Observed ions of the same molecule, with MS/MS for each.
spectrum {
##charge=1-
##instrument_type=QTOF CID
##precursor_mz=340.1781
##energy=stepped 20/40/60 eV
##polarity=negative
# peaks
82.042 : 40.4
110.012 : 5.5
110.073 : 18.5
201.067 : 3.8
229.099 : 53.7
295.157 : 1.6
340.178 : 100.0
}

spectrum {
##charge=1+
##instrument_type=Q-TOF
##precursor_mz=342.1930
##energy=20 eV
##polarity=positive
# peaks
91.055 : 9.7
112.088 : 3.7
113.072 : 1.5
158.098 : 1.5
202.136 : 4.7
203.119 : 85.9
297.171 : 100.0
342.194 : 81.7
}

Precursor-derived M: 341.1854 from 340.1781 as [M-H]-; 341.1857 from 342.1930 as [M+H]+.
{"formula": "C18H23N5O2", "fragments": "from the [M+H]+ precursor, 297.171 C17H21N4O+, 203.119 C12H15N2O+, 202.136 C12H16N3+, 112.088 C5H10N3+, 91.055 C7H7+", "smiles": "CCn1nccc1NC(=O)C1CCC(C(N)=O)N1Cc1ccccc1"}
